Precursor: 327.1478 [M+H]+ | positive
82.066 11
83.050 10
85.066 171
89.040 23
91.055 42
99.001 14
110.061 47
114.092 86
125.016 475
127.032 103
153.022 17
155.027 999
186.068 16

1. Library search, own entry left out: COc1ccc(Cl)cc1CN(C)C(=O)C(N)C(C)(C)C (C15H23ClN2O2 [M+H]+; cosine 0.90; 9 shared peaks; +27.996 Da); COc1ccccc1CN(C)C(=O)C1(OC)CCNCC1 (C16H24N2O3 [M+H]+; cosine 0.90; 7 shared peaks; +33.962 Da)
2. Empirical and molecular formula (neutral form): C16H23ClN2O3
3. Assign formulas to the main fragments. 155.027 C8H8ClO+, 125.016 C7H6Cl+, 85.066 C5H9O+
4. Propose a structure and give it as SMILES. c1c(Cl)ccc(OC)c1CN(C)C(=O)C1(OC)CCNCC1
5. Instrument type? Bruker timsTOF Pro 2
6. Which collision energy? 40 eV
7. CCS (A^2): 174.5
